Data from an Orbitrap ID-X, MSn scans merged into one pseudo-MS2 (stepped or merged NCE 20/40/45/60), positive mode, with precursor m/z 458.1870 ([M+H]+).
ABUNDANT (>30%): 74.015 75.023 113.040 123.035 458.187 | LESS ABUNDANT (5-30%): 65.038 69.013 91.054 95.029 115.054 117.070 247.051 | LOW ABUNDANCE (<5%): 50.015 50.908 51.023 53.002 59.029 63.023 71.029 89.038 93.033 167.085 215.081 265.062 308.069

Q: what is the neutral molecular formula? C27H24FN3O3. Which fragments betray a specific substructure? 91.054 = benzyl/tropylium. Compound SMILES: COc1cc(=O)n(-c2ccc(F)cc2)nc1C(=O)NCCC(c1ccccc1)c1ccccc1.
